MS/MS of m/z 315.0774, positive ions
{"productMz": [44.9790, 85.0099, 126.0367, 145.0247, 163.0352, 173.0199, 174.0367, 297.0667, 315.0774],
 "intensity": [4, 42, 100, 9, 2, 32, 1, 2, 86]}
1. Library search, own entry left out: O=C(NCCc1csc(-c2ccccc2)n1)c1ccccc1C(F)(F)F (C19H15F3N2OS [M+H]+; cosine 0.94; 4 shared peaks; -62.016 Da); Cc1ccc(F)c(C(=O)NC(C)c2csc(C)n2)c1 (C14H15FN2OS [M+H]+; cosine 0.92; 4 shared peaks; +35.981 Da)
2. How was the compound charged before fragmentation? [M+H]+
3. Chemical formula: C14H13F3N2OS
4. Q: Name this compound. N-[2-(2-methyl-1,3-thiazol-4-yl)ethyl]-4-(trifluoromethyl)benzamide
5. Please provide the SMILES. Cc1nc(CCNC(=O)c2ccc(C(F)(F)F)cc2)cs1
6. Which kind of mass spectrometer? Orbitrap ID-X
7. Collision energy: stepped or merged NCE 20/30/60
